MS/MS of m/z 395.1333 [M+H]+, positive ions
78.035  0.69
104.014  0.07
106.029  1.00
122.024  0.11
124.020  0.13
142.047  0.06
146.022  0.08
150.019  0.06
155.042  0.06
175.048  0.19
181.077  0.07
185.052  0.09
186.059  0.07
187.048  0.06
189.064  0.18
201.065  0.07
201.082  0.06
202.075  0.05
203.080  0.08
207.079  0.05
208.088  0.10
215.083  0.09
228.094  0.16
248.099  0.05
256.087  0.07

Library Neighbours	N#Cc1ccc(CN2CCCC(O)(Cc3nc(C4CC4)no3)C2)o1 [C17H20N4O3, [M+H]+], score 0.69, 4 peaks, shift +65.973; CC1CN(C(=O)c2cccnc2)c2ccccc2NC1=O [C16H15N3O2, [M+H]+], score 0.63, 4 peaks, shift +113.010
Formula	C18H17F3N4O3
Fragments	203.080 C9H10F3N2+, 201.065 C11H9N2O2+, 189.064 C8H8F3N2+, 187.048 C8H6F3N2+, 175.048 C7H6F3N2+, 150.019 C7H4NO3+, 146.022 C6H3F3N+
Smiles	c1(C(F)(F)F)ccc(N2CCCN(C(=O)c3ccc(C(=O)O)nc3)CC2)nc1
Name	5-{4-[5-(trifluoromethyl)pyridin-2-yl]-1,4-diazepane-1-carbonyl}pyridine-2-carboxylic acid
Instrument	Bruker timsTOF Pro 2
Collision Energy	60 eV
Ccs	186.9
